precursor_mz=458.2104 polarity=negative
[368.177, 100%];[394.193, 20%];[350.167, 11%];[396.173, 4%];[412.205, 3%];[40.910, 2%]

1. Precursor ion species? [M+HCOO]-
2. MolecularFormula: C21H28BN3O5
3. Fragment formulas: 396.173 C20H23BN3O5-; 394.193 C21H25BN3O4-; 368.177 C19H23BN3O4-; 350.167 C19H21BN3O3-
4. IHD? 10
5. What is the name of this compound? Delanzomib
6. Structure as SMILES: CC(C)CC(NC(=O)C(NC(=O)c1cccc(-c2ccccc2)n1)C(C)O)B(O)O
7. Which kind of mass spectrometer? Orbitrap ID-X
8. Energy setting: 15% (normalized)
